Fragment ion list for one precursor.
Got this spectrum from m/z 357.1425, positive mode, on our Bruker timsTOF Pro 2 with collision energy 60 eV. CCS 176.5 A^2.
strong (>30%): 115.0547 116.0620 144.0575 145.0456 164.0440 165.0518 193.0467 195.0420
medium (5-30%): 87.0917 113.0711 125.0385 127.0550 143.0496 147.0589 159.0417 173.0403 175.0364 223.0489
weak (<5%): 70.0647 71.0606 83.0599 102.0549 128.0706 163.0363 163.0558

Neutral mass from [M+H]+: 357.1425 - 1.0073 = 356.1352 Da.
Formula: C17H19F3N2O3, +1.3 ppm, RDBE 8 (one of 79 candidates at 10 ppm).
Can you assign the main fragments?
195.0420 C11H6F3+, loss of C6H14N2O3
144.0575 C10H8O+, loss of C7H12F3N2O2
143.0496 C10H7O+, loss of C7H13F3N2O2
116.0620 C9H8+, loss of C8H12F3N2O3
115.0547 C9H7+, loss of C8H13F3N2O3
Interpreted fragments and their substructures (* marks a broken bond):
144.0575 *C(=O)C1CC1c1ccccc1*
143.0496 *C(=O)C1CC1c1ccccc1*
116.0620 *c1ccccc1C1CC1*
115.0547 *c1ccccc1C1CC1*
Compound: O=C(CO)N1CCN(C(=O)C2CC2c2ccccc2C(F)(F)F)CC1; Formula: C17H19F3N2O3
